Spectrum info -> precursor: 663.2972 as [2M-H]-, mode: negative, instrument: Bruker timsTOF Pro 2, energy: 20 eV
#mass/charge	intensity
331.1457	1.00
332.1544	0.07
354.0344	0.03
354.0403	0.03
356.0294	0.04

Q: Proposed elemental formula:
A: C18H21FN2O3
